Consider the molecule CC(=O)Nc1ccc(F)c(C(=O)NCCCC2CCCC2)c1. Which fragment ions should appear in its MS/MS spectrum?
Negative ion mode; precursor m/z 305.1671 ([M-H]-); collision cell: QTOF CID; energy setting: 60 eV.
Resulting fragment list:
# FAINT, up to 5%
117.046, 159.054
# MODERATE, 5 to 30%
136.020
# INTENSE, over 30%
82.030, 90.036, 110.042, 132.046
Collision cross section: 178.1
